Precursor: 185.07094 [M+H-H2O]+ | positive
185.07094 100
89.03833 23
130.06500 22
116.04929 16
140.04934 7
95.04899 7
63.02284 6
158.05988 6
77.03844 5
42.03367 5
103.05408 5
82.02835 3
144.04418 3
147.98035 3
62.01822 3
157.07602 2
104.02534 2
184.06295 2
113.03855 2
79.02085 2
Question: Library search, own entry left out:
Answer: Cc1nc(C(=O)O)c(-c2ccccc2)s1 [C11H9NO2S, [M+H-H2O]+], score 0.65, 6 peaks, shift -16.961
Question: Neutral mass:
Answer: 202.0742
Question: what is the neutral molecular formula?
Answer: C11H10N2O2
Question: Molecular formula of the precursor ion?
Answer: C11H9N2O+
Question: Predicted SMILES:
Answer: c1cccc(-n2ccc(C)n2)c1C(=O)O
Question: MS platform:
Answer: Orbitrap ID-X, MSn scans merged into one pseudo-MS2
Question: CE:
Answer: merged NCE 20/40/45/60
